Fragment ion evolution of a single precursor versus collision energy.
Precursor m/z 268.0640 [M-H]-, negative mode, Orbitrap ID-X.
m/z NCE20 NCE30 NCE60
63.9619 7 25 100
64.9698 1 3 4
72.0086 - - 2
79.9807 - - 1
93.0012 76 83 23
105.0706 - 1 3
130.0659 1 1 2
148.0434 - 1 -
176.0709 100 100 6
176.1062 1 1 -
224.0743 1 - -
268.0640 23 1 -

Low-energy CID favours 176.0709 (C10H10NO2-), whereas high-energy CID favours 63.9619 (O2S-).
Fragments	176.0709 C10H10NO2-, 93.0012 C2H5O2S-, 63.9619 O2S-
Formula	C12H15NO4S
Smiles	CCS(=O)(=O)N1Cc2ccccc2CC1C(=O)O
